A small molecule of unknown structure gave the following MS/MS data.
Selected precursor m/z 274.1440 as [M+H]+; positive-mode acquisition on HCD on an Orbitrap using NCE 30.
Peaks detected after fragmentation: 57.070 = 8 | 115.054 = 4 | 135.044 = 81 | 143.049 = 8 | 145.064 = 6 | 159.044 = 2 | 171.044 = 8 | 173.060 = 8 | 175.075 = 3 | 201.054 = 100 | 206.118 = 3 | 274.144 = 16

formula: C16H19NO3
groups: amide; benzene ring
smiles: CC(C)CNC(=O)C=CC=Cc1ccc2c(c1)OCO2
name: Piperlonguminine
